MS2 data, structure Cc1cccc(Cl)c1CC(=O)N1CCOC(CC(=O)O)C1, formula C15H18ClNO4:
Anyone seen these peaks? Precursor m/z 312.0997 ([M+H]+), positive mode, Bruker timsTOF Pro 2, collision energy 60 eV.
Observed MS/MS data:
77.039 248 C6H5+
86.060 99 C4H8NO+
102.047 32 C8H6+
103.055 519 C8H7+
139.031 999 C8H8Cl+
CCS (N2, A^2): 167.8
